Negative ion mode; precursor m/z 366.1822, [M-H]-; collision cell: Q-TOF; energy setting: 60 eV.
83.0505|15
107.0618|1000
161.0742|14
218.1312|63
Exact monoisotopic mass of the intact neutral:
367.1896
Possible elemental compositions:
C21H25N3O3 (-0.3 ppm), C13H27ClFN7O2 (-1.1 ppm), C20H30ClNO3 (-5.3 ppm); 48 CHNOPSFCl formulas within 10 ppm
Provide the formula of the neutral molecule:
C21H25N3O3
Elemental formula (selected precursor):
C21H24N3O3-
Putative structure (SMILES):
COC(C(=O)N1CCCC(C(=O)Nc2cccc(C)n2)C1)c1ccccc1
